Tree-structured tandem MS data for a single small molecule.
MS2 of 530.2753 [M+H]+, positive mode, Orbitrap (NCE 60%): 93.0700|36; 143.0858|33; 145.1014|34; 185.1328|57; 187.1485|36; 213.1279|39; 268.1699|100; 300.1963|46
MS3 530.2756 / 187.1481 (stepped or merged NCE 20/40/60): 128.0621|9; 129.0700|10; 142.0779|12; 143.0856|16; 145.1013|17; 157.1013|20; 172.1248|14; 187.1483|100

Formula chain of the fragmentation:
C29H40NO8+, minus C15H21NO8 gives C14H19+
Give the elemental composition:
C29H39NO8
Which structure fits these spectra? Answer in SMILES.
CC=CC=CC=CC(=O)OC1C(OC)C2=C(C(=O)N(C(CCC(=O)O)C(=O)O)C2)C2(C)CCCC(C)(C)C12
